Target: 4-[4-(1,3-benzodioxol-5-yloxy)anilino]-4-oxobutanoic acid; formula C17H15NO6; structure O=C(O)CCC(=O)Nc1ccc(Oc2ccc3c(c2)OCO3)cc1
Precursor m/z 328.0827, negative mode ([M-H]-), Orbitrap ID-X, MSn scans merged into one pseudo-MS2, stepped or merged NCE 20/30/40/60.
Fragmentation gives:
41.998 3 CNO-
55.019 10 C3H3O-
78.035 15 C5H4N-
91.019 3 C6H3O-
99.008 22 C4H3O3-
106.030 12 C6H4NO-
107.038 60 C6H5NO-
108.022 6 C6H4O2-
134.025 94 C7H4NO2-
161.048 21 C9H7NO2-
163.064 36 C9H9NO2-
164.072 4 C9H10NO2-
200.072 3 C12H10NO2-
228.067 24 C13H10NO3-
254.082 3 C15H12NO3-
256.098 2 C15H14NO3-
282.077 13 C16H12NO4-
284.093 100 C16H14NO4-
310.072 23 C17H12NO5-
328.082 19 C17H14NO6-
